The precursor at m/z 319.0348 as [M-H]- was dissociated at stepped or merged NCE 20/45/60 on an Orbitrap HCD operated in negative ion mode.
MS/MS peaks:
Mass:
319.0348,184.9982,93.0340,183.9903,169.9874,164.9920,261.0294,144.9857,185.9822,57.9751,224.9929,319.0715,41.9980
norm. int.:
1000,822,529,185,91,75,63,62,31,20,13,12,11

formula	C15H10F2N2O2S
smiles	O=C(COc1ccccc1)Nc1nc2c(F)cc(F)cc2s1
